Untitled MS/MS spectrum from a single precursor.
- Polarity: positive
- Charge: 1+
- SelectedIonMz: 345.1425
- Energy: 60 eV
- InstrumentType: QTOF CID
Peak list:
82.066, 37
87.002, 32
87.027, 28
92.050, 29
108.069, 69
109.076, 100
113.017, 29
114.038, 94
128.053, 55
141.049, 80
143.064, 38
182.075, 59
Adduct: [M+H]+
Formula: C14H24N4O2S2
Smiles: CN(C)S(=O)(=O)C1CCCN(c2nc(C3CCCC3)ns2)C1
